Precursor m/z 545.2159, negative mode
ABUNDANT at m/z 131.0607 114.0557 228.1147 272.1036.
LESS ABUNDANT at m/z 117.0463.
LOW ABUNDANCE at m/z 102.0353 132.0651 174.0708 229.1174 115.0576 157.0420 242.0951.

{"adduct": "[2M-H]-", "formula": "C14H15N3O3", "fragments": "272.1036 C14H14N3O3-, 228.1147 C13H14N3O-, 131.0607 C8H7N2-, 117.0463 C7H5N2-, 114.0557 C5H8NO2-", "smiles": "O=C(O)C1CCN(C(=O)Cn2ncc3ccccc32)C1", "instrument": "Bruker timsTOF Pro 2", "collision_energy": "60 eV", "ccs": "224.1"}
